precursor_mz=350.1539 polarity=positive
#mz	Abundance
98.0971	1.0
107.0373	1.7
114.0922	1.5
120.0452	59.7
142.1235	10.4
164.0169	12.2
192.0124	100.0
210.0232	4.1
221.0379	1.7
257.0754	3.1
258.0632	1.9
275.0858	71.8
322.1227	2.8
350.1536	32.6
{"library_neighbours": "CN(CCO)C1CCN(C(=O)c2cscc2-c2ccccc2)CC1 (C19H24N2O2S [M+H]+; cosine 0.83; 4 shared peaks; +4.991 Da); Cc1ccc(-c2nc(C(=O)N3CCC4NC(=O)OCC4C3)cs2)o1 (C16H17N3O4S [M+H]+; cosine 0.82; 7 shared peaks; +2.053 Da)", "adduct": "[M+H]+", "candidate_formulas": "C17H23N3O3S (+1.7 ppm), C12H18F3N7O2 (-2.2 ppm), C14H27ClF3NOS (+3.5 ppm), C16H22F3NO4 (-9.9 ppm); 63 CHNOPSFCl formulas within 10 ppm", "formula": "C17H23N3O3S", "name": "2-{methyl[(2R,3R)-2-methyl-1-[2-(5-methylfuran-2-yl)-1,3-thiazole-4-carbonyl]pyrrolidin-3-yl]amino}ethan-1-ol", "smiles": "Cc1ccc(-c2nc(C(=O)N3CCC(N(C)CCO)C3C)cs2)o1", "instrument": "Bruker timsTOF Pro 2", "collision_energy": "stepped 20/40/60 eV", "ccs": "190.2"}
